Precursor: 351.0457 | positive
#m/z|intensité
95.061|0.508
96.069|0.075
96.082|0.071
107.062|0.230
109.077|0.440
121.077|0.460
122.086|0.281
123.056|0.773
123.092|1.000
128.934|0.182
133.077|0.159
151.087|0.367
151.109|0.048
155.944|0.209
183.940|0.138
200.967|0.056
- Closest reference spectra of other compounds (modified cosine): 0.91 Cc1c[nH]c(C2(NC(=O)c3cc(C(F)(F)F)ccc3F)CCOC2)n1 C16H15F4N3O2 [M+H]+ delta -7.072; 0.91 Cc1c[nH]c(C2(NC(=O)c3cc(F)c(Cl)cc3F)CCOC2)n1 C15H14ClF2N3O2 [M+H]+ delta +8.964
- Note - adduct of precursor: [M+H]+
- Predicted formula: C14H15BrN4O2
- Suggested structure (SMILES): Cc1c[nH]c(C2(NC(=O)c3ccncc3Br)CCOC2)n1
- Give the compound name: 3-bromo-N-[3-(4-methyl-1H-imidazol-2-yl)oxolan-3-yl]pyridine-4-carboxamide
- Instrument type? Bruker timsTOF Pro 2
- Energy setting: 60 eV
- Collision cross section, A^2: 169.9
